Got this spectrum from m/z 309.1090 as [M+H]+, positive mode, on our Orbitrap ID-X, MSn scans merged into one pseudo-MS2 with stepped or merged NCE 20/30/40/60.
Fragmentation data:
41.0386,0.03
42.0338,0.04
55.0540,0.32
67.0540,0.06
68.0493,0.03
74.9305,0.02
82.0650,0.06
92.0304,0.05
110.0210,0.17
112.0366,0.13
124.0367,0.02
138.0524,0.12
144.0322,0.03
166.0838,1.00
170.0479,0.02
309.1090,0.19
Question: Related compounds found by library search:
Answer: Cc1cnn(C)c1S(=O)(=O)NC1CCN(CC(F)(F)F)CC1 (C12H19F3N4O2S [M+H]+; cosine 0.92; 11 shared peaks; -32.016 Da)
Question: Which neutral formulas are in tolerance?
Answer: C12H16ClF3N4 (+0.5 ppm), C10H12F4N6O (+2.8 ppm), C12H18F2N2O3S (+3.6 ppm), C10H20F4N2S2 (+4.3 ppm); 24 CHNOPSFCl formulas within 5 ppm
Question: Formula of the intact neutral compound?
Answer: C12H16ClF3N4
Question: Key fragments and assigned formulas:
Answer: 166.0838 C7H11F3N+; 138.0524 C5H7F3N+; 112.0366 C3H5F3N+; 110.0210 C3H3F3N+; 55.0540 C4H7+
Question: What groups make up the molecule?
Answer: tertiary amine; piperidine; pyrimidine; trifluoromethyl; aryl chloride
Question: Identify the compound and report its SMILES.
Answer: CN(c1ncc(Cl)cn1)C1CCN(CC(F)(F)F)CC1
